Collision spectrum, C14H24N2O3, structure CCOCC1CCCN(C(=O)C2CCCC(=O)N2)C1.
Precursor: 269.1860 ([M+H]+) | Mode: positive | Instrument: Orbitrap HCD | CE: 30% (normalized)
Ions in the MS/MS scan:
# above 30% of base peak
98.060 [C5H8NO+] 144.138 [C8H18NO+]
# 5-30%
98.096 [C6H12N+] 269.186 [C14H25N2O3+]
# below 5%
55.018 [C3H3O+] 70.065 [C4H8N+] 223.144 [C12H19N2O2+]
